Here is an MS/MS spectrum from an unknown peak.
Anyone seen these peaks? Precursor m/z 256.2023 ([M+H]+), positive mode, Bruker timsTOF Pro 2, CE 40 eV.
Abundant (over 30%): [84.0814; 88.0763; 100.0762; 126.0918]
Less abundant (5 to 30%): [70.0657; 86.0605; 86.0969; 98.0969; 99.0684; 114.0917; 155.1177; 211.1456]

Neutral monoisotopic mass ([M+H]+): 256.2023 - 1.0073 = 255.1950 Da
Just C13H25N3O2 matches inside 10 ppm; mass error +1.4 ppm, RDBE 3.
The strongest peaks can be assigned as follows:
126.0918 C7H12NO+, loss of C6H14N2O
100.0762 C5H10NO+, loss of C8H16N2O; methylene-morpholinium
88.0763 C4H10NO+, loss of C9H16N2O
86.0605 C4H8NO+, loss of C9H18N2O
84.0814 C5H10N+, loss of C8H16N2O2
Substructure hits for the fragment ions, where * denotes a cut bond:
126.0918 *CC1CN(C(*)C)CCO1
88.0763 *OC(*)CN(C)C
86.0605 *C(=O)NCC=C
84.0814 *CC(*)CN(C)C
The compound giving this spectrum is 2-{2-[(dimethylamino)methyl]morpholin-4-yl}-N-(prop-2-en-1-yl)propanamide, C13H25N3O2, SMILES C=CCNC(=O)C(C)N1CCOC(CN(C)C)C1.
Stereochemistry: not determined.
